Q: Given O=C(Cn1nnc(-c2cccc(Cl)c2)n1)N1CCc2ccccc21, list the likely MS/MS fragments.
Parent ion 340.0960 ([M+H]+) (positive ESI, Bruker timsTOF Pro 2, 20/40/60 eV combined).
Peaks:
[132.0817,100] C9H10N+
[160.0766,47] C10H10NO+
[340.0967,29] C17H15ClN5O+
[117.0582,23] C8H7N+
[118.0658,18] C8H8N+
[128.0505,12] C9H6N+
[105.0707,8] C8H9+
[91.0551,8] C7H7+
Collision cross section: 186.0
